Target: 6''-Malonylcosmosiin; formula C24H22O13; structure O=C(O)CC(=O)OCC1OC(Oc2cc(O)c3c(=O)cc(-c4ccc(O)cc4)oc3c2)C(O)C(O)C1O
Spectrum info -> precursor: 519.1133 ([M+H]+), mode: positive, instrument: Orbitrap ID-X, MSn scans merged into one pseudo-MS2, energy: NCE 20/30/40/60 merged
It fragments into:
intense, 30-100% at m/z 271.060 [C15H11O5+].
moderate, 5-30% at m/z 43.018 [C2H3O+]	67.018 [C4H3O+]	68.997 [C3HO2+]	91.054	119.049 [C8H7O+]	121.028	153.018 [C7H5O4+].
